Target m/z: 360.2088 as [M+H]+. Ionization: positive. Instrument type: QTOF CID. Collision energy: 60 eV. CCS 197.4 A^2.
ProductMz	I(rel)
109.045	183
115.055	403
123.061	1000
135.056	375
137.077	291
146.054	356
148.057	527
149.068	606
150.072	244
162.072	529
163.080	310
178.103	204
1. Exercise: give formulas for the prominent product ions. 178.103 C11H13FN+, 163.080 C10H10FN+, 162.072 C10H9FN+, 148.057 C9H7FN+, 146.054 C10H7F+, 137.077 C9H10F+, 135.056 C7H7N2O+, 123.061 C8H8F+
2. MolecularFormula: C20H26FN3O2
3. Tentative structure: C1C(c2ccc(F)c(C)c2)OCCN1Cc1noc(C2CCCCC2)n1
